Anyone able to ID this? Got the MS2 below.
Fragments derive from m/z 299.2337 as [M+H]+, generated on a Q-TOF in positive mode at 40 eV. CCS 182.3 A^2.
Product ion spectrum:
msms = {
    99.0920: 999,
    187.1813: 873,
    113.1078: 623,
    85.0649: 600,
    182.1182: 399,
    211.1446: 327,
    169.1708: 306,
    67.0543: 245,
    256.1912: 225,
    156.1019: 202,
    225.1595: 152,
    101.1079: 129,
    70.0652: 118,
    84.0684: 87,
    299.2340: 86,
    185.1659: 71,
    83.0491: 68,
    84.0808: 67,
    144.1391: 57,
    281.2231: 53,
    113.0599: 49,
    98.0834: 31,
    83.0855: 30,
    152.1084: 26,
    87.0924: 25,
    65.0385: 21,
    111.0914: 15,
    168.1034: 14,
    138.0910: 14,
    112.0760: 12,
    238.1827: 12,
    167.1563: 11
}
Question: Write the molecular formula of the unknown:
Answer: C16H30N2O3
Question: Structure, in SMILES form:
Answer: CC(C)(C)C(O)CN1CCN(C(=O)C2CCOCC2)CC1
